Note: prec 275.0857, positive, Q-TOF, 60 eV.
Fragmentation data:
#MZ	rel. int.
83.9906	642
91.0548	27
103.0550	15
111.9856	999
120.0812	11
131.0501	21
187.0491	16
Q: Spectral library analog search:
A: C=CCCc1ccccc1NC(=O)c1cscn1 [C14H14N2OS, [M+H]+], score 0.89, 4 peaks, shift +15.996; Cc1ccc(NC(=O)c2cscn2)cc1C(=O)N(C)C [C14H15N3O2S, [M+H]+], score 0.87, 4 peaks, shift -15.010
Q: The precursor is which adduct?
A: [M+H]+
Q: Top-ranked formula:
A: C14H14N2O2S
Q: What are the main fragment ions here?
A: 111.9856 C4H2NOS+; 83.9906 C3H2NS+
Q: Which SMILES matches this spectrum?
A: C=C(C)COc1cccc(NC(=O)c2cscn2)c1
